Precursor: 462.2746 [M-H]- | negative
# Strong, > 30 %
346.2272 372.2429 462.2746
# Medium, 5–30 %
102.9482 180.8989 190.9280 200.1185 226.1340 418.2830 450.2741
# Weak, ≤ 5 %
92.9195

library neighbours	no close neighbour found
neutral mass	463.2835
candidate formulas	C23H46ClN3S2 (-0.6 ppm), C23H37F4N3O2 (-0.7 ppm), C25H41ClF3NO (-2.2 ppm), C28H37N3O3 (-3.5 ppm), C19H39FN7O3P (-3.7 ppm); 36 CHNOPSFCl formulas within 5 ppm
formula	C28H37N3O3
fragments	418.2830 C27H36N3O-, 372.2429 C25H30N3-, 346.2272 C23H28N3-, 226.1340 C14H16N3-, 200.1185 C12H14N3-
neutral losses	CO2 (carbon dioxide) to 418.2830
rdbe	12
smiles	C(COCC)n1c(C2CCN(CCc3ccc(C(C)(C)C(=O)O)cc3)CC2)nc2ccccc21
name	Bilastine
instrument	Orbitrap ID-X
collision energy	NCE 15/20/60 merged
